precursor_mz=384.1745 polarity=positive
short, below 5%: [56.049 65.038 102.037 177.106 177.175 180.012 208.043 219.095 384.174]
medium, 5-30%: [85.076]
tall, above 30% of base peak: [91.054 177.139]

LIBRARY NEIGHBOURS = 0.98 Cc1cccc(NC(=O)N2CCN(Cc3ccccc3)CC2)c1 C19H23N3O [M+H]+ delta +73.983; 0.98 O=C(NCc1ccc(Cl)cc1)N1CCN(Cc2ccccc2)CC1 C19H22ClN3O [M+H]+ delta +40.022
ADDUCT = [M+H]+
CANDIDATE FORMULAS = C21H25N3O2S (+1.2 ppm), C13H29N5O4S2 (+2.9 ppm), C18H23F6NO (-3.0 ppm), C18H23F2N3O4 (+4.1 ppm), C16H25F4N3OS (+4.6 ppm); 38 CHNOPSFCl formulas within 5 ppm
FORMULA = C21H25N3O2S
DIAGNOSTIC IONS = 91.054 = benzyl/tropylium
GROUPS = ester; tertiary amine; aniline nitrogen; benzene ring; piperazine
SMILES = CCOC(=O)c1ccc(NC(=S)N2CCN(Cc3ccccc3)CC2)cc1
NAME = 4-[(4-Benzyl-piperazine-1-carbothioyl)-amino]-benzoic acid ethyl ester
INSTRUMENT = Orbitrap ID-X
COLLISION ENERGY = NCE 15/20/60 merged
